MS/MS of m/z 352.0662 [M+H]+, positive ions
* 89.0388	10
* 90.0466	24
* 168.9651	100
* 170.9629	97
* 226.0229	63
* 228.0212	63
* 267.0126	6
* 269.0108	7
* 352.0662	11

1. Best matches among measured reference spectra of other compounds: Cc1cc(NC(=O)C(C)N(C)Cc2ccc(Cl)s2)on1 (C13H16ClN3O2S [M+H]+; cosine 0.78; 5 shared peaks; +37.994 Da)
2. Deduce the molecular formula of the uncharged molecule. C15H18BrN3O2
3. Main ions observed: 267.0126 C11H12BrN2O+; 226.0229 C10H13BrN+; 168.9651 C7H6Br+; 90.0466 C7H6+; 89.0388 C7H5+
4. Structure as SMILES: Cc1cc(NC(=O)C(C)N(C)Cc2ccccc2Br)on1
5. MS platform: Bruker timsTOF Pro 2
6. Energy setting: 20/40/60 eV combined
7. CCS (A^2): 170.3
